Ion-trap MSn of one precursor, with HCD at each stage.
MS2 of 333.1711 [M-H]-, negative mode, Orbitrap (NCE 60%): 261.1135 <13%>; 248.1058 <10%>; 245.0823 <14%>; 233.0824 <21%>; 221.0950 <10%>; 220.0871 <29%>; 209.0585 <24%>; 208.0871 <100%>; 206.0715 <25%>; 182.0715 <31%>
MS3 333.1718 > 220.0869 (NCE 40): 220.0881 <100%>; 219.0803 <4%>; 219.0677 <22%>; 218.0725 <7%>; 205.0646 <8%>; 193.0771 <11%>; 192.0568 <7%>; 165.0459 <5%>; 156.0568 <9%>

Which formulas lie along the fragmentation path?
C20H21N4O- -(C6H11NO)-> C14H10N3-
1. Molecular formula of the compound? C20H22N4O
2. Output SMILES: CCc1c(C)c(C#N)c2nc3ccccc3n2c1NCC1CCCO1
